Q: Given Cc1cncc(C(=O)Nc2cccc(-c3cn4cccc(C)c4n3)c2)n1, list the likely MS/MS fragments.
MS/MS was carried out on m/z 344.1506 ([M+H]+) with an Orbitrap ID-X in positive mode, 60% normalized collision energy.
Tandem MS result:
<mz>326.1401 250.0973 207.0914 111.0549 95.0600 93.0443 66.0335</mz>
<intensity>2 100 8 26 5 4 7</intensity>
